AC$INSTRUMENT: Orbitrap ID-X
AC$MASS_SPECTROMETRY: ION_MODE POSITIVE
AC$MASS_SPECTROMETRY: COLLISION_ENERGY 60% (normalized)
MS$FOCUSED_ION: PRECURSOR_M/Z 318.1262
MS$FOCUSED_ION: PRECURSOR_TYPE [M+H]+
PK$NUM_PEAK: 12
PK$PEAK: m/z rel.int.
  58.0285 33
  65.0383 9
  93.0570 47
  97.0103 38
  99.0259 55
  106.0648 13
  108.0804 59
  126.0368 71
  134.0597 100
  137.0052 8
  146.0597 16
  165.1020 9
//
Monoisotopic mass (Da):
317.1198
Formula, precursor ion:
C16H20N3O2S+
Top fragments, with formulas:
134.0597 C8H8NO+; 126.0368 C6H8NS+; 108.0804 C7H10N+; 99.0259 C5H7S+; 97.0103 C5H5S+
State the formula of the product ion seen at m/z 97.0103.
C5H5S+
Assign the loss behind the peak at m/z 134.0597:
C8H12N2OS
Which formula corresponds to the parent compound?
C16H19N3O2S
Compute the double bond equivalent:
9
Annotated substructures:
amide, primary amine, benzene ring, thiophene
Which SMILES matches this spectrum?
CNC(=O)c1ccc(NC(=O)C(N)Cc2cccs2)c(C)c1
Exam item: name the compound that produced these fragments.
4-[2-amino-3-(thiophen-2-yl)propanamido]-N,3-dimethylbenzamide
